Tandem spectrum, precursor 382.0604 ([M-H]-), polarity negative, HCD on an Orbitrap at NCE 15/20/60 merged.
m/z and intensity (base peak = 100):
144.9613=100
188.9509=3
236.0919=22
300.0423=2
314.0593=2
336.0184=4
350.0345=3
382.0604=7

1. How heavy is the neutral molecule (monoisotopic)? 383.0691
2. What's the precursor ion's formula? C18H18Cl2NO4-
3. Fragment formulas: 336.0184 C16H12Cl2NO3-, 236.0919 C12H14NO4-, 144.9613 C6H3Cl2-
4. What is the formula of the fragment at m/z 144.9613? C6H3Cl2-
5. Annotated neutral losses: C2H6O (ethanol) to 336.0184
6. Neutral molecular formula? C18H19Cl2NO4
7. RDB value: 9
8. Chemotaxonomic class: Organoheterocyclic compounds > Pyridines and derivatives > Hydropyridines
9. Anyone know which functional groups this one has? ester; methoxy; benzene ring; aryl chloride
10. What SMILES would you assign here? CCOC(=O)C1=C(C)NC(C)=C(C(=O)OC)C1c1cccc(Cl)c1Cl
11. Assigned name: felodipine
